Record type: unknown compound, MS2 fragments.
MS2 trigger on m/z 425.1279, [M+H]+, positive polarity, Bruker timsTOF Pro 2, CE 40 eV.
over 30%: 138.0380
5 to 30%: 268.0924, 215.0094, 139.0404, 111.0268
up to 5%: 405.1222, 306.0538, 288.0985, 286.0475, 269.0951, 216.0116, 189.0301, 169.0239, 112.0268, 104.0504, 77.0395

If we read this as [M+H]+, the neutral should be 425.1279 - 1.0073 = 424.1206 Da.
formula_candidates=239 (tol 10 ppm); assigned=C19H22F2N4OS2; error=+0.7 ppm; rdbe=10
Annotated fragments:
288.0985 C12H16F2N3OS+, loss of C7H7NS
215.0094 C8H5F2N2OS+, loss of C11H18N2S
111.0268 C6H7S+, loss of C13H16F2N4OS
The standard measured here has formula C19H22F2N4OS2 and structure CCCCN(C(=O)c1cc2c(C(F)F)nn(C)c2s1)C1CCc2ncsc2C1.
